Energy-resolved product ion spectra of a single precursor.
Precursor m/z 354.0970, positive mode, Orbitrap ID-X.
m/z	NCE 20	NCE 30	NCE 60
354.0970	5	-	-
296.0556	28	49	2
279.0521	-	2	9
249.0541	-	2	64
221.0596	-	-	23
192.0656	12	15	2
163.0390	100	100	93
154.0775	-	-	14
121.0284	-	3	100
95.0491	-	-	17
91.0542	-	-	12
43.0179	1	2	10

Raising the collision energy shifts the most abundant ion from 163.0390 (C9H7O3+) to 121.0284 (C7H5O2+).
Q: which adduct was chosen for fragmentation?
[M+H]+
Annotated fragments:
296.0556 C16H10NO5+, 249.0541 C16H9O3+, 221.0596 C15H9O2+, 192.0656 C10H10NO3+, 163.0390 C9H7O3+, 121.0284 C7H5O2+, 91.0542 C7H7+, 43.0179 C2H3O+
Which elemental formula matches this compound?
C19H15NO6
Give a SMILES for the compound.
CC(=O)CC(c1ccc([N+](=O)[O-])cc1)c1c(O)c2ccccc2oc1=O
Can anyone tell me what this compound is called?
Acenocoumarol
